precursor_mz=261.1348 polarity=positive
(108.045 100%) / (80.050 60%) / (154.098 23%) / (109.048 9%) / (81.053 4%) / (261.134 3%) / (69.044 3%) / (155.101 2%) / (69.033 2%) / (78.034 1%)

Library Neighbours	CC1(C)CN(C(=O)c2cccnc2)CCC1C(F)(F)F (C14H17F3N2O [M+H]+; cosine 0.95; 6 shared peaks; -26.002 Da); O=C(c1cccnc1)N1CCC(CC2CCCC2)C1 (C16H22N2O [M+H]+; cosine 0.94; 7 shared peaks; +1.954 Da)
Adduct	[M+H]+
Formula	C13H16N4O2
Fragments	154.098 C7H12N3O+; 108.045 C6H6NO+; 80.050 C5H6N+
Rdbe	8
Smiles	O=C(Cc1ccc[nH]1)NC1CC(O)C1n1cccn1
Name	N-[(1S,2R,3R)-3-hydroxy-2-(1H-pyrazol-1-yl)cyclobutyl]-2-(1H-pyrrol-2-yl)acetamide
Instrument	Bruker timsTOF Pro 2
Collision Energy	stepped 20/40/60 eV
Ccs	155.9
